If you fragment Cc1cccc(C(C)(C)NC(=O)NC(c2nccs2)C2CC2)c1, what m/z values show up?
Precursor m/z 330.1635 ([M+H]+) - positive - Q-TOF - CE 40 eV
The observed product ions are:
**abundant** 138.038 [C7H8NS+]
**less abundant** 105.070, 123.014 [C6H5NS+], 133.102 [C10H13+], 136.022 [C7H6NS+]
